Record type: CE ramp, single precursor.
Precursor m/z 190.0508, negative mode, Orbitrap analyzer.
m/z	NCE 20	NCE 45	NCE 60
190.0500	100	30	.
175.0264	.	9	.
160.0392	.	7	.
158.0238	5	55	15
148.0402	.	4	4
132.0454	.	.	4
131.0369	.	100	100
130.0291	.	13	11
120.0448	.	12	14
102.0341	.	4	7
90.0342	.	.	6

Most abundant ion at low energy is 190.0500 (C10H8NO3-); at high energy it is 131.0369 (C8H5NO-).
Adduct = [M-H]-
Fragments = 158.0238 C9H4NO2-; 131.0369 C8H5NO-; 130.0291 C8H4NO-
Formula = C10H9NO3
Np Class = Alkaloids > Tryptophan alkaloids > Simple indole alkaloids
Name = Methyl 5-hydroxy-1H-indole-3-carboxylate
Smiles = c12ccc(O)cc1c(C(=O)OC)c[nH]2
Main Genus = Hyrtios
